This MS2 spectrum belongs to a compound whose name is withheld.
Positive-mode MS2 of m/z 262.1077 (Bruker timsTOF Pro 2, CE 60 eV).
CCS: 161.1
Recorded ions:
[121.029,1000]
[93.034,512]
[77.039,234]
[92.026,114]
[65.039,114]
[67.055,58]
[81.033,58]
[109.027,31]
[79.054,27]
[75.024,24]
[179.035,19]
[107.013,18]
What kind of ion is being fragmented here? [M+H-CH3OH]+
Provide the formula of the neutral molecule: C15H19NO5
Which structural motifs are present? carboxylic acid; amide; methoxy; benzene ring
Structure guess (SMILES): COC1CCCC1NC(=O)c1ccc(OCC(=O)O)cc1
